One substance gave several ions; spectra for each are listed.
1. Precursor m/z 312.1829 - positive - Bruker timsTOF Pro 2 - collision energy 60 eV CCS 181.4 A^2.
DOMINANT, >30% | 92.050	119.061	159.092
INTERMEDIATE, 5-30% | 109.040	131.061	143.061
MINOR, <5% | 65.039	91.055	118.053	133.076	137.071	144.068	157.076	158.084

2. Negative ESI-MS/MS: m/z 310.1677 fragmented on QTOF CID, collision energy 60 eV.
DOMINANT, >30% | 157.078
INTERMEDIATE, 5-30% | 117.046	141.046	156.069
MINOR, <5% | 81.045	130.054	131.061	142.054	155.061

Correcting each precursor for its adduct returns 311.1756 from 312.1829 as [M+H]+, 311.1750 from 310.1677 as [M-H]-.
- Empirical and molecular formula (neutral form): C17H21N5O
- Assign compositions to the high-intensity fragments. from the [M+H]+ precursor, 159.092 C10H11N2+; 143.061 C9H7N2+; 119.061 C7H7N2+; 109.040 C5H5N2O+; 92.050 C6H6N+
- What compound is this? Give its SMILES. CCn1nc(C)cc1C(=O)NC(C)(C)c1nc2ccccc2[nH]1
